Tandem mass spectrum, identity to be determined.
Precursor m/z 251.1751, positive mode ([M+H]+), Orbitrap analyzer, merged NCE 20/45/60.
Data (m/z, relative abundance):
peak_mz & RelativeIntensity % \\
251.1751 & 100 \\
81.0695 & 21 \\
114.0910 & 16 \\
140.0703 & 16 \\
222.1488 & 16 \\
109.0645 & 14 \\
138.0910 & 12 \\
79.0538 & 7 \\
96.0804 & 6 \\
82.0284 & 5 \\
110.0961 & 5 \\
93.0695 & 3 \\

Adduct [M+H]+ -> M = 251.1751 - 1.0073 = 250.1678 Da
Within 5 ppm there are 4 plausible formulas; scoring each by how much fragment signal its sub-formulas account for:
C14H22N2O2 -1.2 ppm, 100%
C7H22N8S -4.0 ppm, 39%
C7H19FN8O +4.9 ppm, 50%
Fragment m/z 140.0703 (C7H10NO2+) is derivable from C14H22N2O2 only; C7H19FN8O lacks the atoms for it.
Formula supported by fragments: C14H22N2O2, -1.2 ppm, RDBE 5.
So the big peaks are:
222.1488 C13H20NO2+, loss of CH3N
140.0703 C7H10NO2+, loss of C7H13N
114.0910 C6H12NO+, loss of C8H11NO
109.0645 C7H9O+, loss of C7H14N2O
81.0695 C6H9+, loss of C8H14N2O2
Result: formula C14H22N2O2, SMILES O=C(C1CC12CCNCC2)N1CC2CCC(C1)O2
Because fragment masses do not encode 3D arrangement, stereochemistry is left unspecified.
